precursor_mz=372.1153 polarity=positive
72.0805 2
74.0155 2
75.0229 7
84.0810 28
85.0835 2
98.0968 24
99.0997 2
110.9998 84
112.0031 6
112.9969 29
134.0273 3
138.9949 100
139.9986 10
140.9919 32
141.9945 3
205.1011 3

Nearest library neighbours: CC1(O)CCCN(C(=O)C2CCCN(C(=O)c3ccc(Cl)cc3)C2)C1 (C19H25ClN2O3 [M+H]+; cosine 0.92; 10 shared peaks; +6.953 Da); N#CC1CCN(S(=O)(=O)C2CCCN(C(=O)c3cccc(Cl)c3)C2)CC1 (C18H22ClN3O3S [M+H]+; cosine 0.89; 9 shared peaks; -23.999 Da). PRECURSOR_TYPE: [M+H]+. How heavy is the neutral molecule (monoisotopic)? 371.1070. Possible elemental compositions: C10H21ClF3N3O6 (+2.5 ppm), C16H22ClN3O3S (+2.6 ppm), C13H17F4N3O5 (-6.5 ppm); 113 CHNOPSFCl formulas within 10 ppm. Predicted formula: C16H22ClN3O3S. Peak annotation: 138.9949 C7H4ClO+; 134.0273 C4H8NO2S+; 110.9998 C6H4Cl+; 98.0968 C6H12N+; 84.0810 C5H10N+; 75.0229 C6H3+. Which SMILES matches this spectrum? O=C(c1cccc(Cl)c1)N1CC(S(=O)(=O)NCCN2CCCC2)C1. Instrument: Bruker timsTOF Pro 2. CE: 60 eV. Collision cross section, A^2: 181.7.
